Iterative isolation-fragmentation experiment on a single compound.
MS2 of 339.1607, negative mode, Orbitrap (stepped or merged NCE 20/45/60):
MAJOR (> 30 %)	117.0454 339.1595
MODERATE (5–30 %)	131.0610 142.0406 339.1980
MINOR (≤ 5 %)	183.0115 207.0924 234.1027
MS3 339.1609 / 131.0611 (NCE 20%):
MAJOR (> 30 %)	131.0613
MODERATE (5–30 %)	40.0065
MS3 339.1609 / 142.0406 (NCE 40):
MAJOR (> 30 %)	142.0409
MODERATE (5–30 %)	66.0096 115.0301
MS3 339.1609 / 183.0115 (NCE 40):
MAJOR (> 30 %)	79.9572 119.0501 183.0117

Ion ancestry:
C22H19N4-, minus C14H12N2 gives C8H7N2-
C22H19N4-, minus C14H15N gives C8H4N3-
Question: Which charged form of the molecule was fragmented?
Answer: [M-H]-
Question: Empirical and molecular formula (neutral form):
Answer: C22H20N4
Question: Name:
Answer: DBeQ
Question: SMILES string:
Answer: c1ccc(CNc2nc(NCc3ccccc3)c3ccccc3n2)cc1
